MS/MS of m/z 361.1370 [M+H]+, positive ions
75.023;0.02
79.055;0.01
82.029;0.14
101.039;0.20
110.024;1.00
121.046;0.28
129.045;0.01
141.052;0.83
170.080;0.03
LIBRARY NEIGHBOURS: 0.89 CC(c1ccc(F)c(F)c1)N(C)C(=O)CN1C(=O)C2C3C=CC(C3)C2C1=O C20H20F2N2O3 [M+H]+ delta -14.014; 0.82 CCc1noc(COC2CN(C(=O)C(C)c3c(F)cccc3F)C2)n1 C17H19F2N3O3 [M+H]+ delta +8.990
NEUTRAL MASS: 360.1285
FORMULA: C19H18F2N2O3
FRAGMENTS: 141.052 C8H7F2+; 110.024 C5H4NO2+; 101.039 C8H5+
NAME: N-[2-(2,6-difluorophenyl)ethyl]-2-{3,5-dioxo-4-azatricyclo[5.2.1.0,2,6]dec-8-en-4-yl}acetamide
SMILES: C1=CC2CC1C1C(=O)N(CC(=O)NCCc3c(F)cccc3F)C(=O)C21
INSTRUMENT: Bruker timsTOF Pro 2
COLLISION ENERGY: 60 eV
